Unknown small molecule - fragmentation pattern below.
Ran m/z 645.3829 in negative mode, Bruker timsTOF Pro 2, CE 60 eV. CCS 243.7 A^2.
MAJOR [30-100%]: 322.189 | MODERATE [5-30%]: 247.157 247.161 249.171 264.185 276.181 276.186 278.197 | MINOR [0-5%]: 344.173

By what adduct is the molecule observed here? [2M-H]-. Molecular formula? C15H25N5O3. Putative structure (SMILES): C(CC)n1[nH]ccc1=NC(=O)CN1CCC(C)(NCC(=O)O)C1. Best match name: 2-[(3-methyl-1-{[(2-propyl-2,3-dihydro-1H-pyrazol-3-ylidene)carbamoyl]methyl}pyrrolidin-3-yl)amino]acetic acid.
